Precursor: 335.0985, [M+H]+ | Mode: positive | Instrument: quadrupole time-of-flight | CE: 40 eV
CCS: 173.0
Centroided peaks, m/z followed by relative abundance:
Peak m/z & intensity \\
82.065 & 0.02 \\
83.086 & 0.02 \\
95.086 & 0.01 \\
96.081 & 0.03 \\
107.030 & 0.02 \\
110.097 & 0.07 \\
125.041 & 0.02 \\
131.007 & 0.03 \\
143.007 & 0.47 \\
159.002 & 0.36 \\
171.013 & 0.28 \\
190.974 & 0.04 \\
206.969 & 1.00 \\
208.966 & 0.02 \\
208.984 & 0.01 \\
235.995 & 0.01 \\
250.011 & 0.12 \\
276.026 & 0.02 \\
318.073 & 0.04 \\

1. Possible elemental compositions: C14H20ClFN2O2S (-1.7 ppm), C18H20ClO2P (+6.8 ppm), C9H18Cl2F2N6O (+7.5 ppm); 89 CHNOPSFCl formulas within 10 ppm
2. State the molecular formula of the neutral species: C14H20ClFN2O2S
3. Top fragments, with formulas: 250.011 C9H10ClFNO2S+; 206.969 C7H5ClFO2S+; 190.974 C7H5ClFOS+; 143.007 C7H5ClF+; 110.097 C7H12N+
4. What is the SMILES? Cc1cc(S(=O)(=O)N2CCCC(C(C)N)C2)c(Cl)cc1F
